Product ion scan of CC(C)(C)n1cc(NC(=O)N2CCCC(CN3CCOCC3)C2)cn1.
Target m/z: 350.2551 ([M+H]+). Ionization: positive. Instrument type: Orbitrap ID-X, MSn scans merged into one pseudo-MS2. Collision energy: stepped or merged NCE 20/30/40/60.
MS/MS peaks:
#m/z	Int.	Ion
44.049	0.241	C2H6N+
55.029	0.288	C2H3N2+
56.049	0.087	C3H6N+
57.070	0.203	C4H9+
70.065	0.080	C4H8N+
82.040	0.043	C3H4N3+
98.096	0.506	C6H12N+
100.076	0.843	C5H10NO+
110.035	0.624	C4H4N3O+
124.076	0.041	C7H10NO+
166.098	0.308	C8H12N3O+
185.165	1.000	C10H21N2O+
211.144	0.560	C11H19N2O2+
263.187	0.069	C14H23N4O+
294.193	0.164	C14H24N5O2+
350.255	0.838	C18H32N5O2+
